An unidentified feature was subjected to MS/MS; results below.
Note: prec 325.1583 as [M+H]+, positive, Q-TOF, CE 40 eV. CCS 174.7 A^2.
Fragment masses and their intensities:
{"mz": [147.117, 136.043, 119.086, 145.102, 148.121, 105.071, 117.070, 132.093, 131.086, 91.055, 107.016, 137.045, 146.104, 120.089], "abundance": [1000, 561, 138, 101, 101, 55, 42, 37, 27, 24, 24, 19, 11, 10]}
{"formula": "C16H24N2O3S", "groups": "urea, benzene ring", "smiles": "c1c(C)cc(C)c(CCNC(=O)N2CCS(=O)(=O)CC2)c1C", "name": "1,1-dioxo-N-[2-(2,4,6-trimethylphenyl)ethyl]-1lambda6-thiomorpholine-4-carboxamide"}
